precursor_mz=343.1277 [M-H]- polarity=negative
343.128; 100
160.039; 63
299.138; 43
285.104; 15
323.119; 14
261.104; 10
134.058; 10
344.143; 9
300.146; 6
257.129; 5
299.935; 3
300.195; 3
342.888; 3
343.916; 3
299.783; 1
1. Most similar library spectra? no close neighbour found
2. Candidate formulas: C16H19F3N2O3 (+0.6 ppm), C13H28O6S2 (+6.5 ppm), C11H26Cl2N6S (+9.6 ppm); 71 CHNOPSFCl formulas within 10 ppm
3. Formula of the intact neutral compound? C16H19F3N2O3
4. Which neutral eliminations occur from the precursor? CO2 (carbon dioxide) to 299.138
5. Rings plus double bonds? 7
6. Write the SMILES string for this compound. Cc1ncc(C(F)(F)F)cc1C(=O)N1CCCC(CC(=O)O)CC1
7. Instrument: Bruker timsTOF Pro 2
8. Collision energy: 20 eV
9. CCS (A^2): 187.1
